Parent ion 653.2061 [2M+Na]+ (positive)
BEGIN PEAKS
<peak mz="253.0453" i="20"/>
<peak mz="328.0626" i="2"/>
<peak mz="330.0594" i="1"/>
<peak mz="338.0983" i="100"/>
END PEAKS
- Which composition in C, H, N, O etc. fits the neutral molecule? C15H16F3NO3
- Instrument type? Bruker timsTOF Pro 2
- Energy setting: 40 eV
- CCS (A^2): 234.6
